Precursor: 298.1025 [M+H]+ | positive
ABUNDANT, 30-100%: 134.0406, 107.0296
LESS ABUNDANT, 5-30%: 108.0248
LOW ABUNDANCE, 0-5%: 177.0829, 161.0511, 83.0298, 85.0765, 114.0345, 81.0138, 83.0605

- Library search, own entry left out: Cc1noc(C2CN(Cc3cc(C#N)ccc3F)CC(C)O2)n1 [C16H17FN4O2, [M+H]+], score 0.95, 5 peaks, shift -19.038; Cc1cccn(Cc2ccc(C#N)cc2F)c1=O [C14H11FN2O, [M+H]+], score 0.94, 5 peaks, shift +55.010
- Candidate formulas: C13H16FN3O2S (+1.7 ppm), C18H13F2NO (-4.4 ppm), C14H17FNO3P (+7.5 ppm), C10H20FN3O2S2 (-9.7 ppm); 35 CHNOPSFCl formulas within 10 ppm
- Which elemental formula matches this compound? C13H16FN3O2S
- Top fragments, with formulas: 177.0829 C10H10FN2+; 134.0406 C8H5FN+; 107.0296 C7H4F+
- Connectivity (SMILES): CS(=O)(=O)N1CCN(Cc2ccc(C#N)cc2F)CC1
- What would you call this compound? 3-fluoro-4-[(4-methanesulfonylpiperazin-1-yl)methyl]benzonitrile
- Instrument: Bruker timsTOF Pro 2
- Collision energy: 60 eV
- Collision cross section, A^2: 168.1
